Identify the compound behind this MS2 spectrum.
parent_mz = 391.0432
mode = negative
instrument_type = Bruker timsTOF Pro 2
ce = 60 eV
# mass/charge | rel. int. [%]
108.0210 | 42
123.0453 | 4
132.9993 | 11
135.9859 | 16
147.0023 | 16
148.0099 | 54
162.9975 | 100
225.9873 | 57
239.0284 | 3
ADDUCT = [M-H]-
NEUTRAL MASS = 392.0501
FORMULA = C17H16N2O5S2
RDBE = 11
SMILES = c1cccc(OC)c1OCC(=O)Nc1nc2ccc(S(C)(=O)=O)cc2s1
NAME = N-(6-methanesulfonyl-1,3-benzothiazol-2-yl)-2-(2-methoxyphenoxy)acetamide
